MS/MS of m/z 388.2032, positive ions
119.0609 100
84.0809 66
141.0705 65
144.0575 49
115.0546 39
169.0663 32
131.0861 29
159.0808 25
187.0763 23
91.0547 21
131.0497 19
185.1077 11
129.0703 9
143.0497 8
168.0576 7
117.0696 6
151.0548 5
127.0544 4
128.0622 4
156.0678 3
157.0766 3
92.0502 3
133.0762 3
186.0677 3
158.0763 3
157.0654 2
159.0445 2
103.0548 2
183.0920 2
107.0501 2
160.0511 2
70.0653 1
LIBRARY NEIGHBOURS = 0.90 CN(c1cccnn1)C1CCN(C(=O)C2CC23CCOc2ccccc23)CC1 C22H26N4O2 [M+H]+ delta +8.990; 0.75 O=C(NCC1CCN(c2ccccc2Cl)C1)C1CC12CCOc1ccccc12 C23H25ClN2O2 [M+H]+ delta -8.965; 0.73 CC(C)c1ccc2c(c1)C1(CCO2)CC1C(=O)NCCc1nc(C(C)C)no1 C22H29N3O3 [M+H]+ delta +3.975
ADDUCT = [M+H]+
FORMULA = C24H25N3O2
PRECURSOR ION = C24H26N3O2+
FRAGMENTS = 141.0705 C11H9+; 119.0609 C7H7N2+; 84.0809 C5H10N+
SMILES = O=C(C1CC12CCOc1ccccc12)N1CCCCC1c1nc2ccccc2[nH]1
INSTRUMENT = Bruker timsTOF Pro 2
COLLISION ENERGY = 60 eV
CCS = 195.0
